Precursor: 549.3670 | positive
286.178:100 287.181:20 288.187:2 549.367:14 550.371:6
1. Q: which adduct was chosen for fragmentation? [2M+Na]+
2. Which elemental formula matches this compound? C16H25NO2
3. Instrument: Bruker timsTOF Pro 2
4. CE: 20 eV
5. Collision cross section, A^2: 239.5
